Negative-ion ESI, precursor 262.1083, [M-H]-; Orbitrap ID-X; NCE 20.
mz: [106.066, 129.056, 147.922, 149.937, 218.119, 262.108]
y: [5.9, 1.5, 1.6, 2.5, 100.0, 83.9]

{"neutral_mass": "263.1158", "candidate_formulas": "C12H19F2NOS (+0.1 ppm), C14H17NO4 (-0.7 ppm), C9H18ClN5O2 (+2.6 ppm), C7H17N7O2S (-3.3 ppm); 7 CHNOPSFCl formulas within 5 ppm", "formula": "C14H17NO4", "precursor_ion": "C14H16NO4-", "fragments": "218.119 C13H16NO2-; 106.066 C7H8N-", "groups": "carboxylic acid, amide, benzene ring", "smiles": "C1COCCC1C(=O)Nc1ccc(C(=O)O)c(C)c1"}
